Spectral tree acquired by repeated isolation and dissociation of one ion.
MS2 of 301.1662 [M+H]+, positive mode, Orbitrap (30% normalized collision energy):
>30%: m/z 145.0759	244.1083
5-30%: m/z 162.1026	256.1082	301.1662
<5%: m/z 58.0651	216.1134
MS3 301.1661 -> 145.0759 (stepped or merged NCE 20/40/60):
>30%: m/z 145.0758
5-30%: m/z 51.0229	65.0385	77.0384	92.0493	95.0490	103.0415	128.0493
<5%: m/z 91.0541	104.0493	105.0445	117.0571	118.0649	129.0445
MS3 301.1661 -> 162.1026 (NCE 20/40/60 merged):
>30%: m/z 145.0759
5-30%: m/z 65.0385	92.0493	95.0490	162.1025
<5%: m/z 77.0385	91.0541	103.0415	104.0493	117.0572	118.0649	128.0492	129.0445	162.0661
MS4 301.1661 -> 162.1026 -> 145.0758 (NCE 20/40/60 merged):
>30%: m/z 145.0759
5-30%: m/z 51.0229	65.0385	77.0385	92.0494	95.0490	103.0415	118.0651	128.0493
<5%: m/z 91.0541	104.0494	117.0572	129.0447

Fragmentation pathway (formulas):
C16H21N4O2+ -(C7H12N2O2)-> C9H9N2+
C16H21N4O2+ -(C7H9NO2)-> C9H12N3+ -(H3N)-> C9H9N2+
- Formula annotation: C16H20N4O2
- Identify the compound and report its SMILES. c1(CNC(=O)C2CC(=O)N(CC)C2)nc2ccccc2n1C
